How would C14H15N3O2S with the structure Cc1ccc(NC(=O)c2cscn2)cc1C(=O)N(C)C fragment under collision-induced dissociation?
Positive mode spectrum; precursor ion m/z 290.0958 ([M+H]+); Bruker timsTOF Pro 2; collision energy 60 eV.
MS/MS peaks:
# Mass  Abundance (%)  Ion
111.9856  100  C4H2NOS+
83.9904  57  C3H2NS+
72.0444  5  C3H6NO+
89.0389  4  C7H5+
77.0388  4  C6H5+
106.0652  2  C7H8N+
91.0542  2  C7H7+
